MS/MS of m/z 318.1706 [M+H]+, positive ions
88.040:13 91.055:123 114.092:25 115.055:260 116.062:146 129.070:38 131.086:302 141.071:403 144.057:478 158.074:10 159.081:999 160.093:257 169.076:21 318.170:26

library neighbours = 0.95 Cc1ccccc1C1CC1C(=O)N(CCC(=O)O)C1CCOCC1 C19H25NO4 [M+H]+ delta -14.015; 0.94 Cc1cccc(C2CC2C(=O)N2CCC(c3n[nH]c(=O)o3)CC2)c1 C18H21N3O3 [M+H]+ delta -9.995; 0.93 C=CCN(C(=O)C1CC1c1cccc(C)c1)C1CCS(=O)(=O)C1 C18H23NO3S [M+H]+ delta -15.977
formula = C18H23NO4
diagnostic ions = 91.055 = benzyl/tropylium
smiles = Cc1ccccc1C1CC1C(=O)N(CC(=O)O)C1CCOCC1
instrument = Bruker timsTOF Pro 2
collision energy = 20/40/60 eV combined
ccs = 174.3
